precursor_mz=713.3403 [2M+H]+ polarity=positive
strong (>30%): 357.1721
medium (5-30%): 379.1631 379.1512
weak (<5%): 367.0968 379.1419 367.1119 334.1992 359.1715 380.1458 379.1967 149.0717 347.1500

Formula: C19H21FN4O2
Fragments: 357.1721 C19H22FN4O2+
Smiles: CN(C)c1ccc(C(=O)NC2CCN(Cc3ccc(F)cc3)C2=O)cn1
Instrument: Bruker timsTOF Pro 2
Collision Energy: 20 eV
Ccs: 257.0
